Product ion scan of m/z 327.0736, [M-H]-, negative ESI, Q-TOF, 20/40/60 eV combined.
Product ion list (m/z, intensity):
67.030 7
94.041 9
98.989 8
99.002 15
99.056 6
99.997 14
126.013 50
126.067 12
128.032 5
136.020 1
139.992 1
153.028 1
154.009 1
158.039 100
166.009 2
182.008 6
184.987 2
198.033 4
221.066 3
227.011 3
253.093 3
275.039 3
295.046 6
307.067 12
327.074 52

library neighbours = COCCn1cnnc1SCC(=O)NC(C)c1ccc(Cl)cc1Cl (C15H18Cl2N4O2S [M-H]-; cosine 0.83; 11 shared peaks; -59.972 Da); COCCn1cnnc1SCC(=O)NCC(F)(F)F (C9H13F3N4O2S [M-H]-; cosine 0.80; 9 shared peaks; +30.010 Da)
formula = C13H14F2N4O2S
fragments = 158.039 C5H8N3OS-; 126.013 C4H4N3S-; 99.002 C3H3N2S-
smiles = COCCn1cnnc1SCC(=O)Nc1cc(F)ccc1F
